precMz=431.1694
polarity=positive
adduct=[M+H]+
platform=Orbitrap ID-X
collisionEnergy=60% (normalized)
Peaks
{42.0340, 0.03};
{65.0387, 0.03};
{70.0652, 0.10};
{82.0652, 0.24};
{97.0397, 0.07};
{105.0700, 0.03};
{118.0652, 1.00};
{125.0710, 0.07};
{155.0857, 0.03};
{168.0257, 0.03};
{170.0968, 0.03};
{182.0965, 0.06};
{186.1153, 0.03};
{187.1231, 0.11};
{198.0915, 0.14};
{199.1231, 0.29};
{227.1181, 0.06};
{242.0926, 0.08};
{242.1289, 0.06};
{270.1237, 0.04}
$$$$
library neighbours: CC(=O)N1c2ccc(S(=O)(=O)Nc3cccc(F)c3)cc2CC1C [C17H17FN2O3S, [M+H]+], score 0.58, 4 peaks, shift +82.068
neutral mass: 430.1617
formula: C22H21F3N4O2
smiles: Cc1cccc(C2=NC3(CCN(C(=O)Nc4ccccc4C(F)(F)F)CC3)NC2=O)c1
